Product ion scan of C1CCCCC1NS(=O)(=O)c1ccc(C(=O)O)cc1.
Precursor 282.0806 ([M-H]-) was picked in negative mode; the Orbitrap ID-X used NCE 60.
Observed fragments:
63.962,999 = O2S-
64.970,716 = HO2S-
91.019,26 = C6H3O-
139.994,350 = C6H4O2S-
144.049,30 = C6H10NOS-
162.059,665 = C6H12NO2S-
